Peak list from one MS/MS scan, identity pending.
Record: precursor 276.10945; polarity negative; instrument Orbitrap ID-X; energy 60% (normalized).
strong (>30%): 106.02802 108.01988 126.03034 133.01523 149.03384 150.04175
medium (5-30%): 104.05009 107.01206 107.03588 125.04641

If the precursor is [M-H]-, then M = 276.10945 + 1.0073 = 277.1167 Da.
Candidates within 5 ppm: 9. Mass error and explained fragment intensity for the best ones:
C7H16ClN9O +0.3 ppm, 58%
C10H17F2N5S -2.0 ppm, 29%
C12H15N5O3 -2.8 ppm, 100%
Record: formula C12H15N5O3; mass accuracy -2.8 ppm; RDBE 8; chosen by fragment support.
Explaining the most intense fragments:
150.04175 C5H4N5O-, loss of C7H10O2
149.03384 C5H3N5O-, loss of C7H11O2
133.01523 C5HN4O-, loss of C7H13NO2
107.03588 C4H3N4-, loss of C8H11NO3
106.02802 C4H2N4-, loss of C8H12NO3
Candidate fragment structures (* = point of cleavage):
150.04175 *n1cnc2c(=O)nc(N)[nH]c21
149.03384 *n1cnc2c(=O)nc(N)[nH]c21
133.01523 *c1nc(=O)c2ncn(*)c2[nH]1
Answer: Entecavir; C12H15N5O3; C=C1C(CO)C(O)CC1n1cnc2c(=O)nc(N)[nH]c21
What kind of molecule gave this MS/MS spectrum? Nucleoside and nucleotide analogues
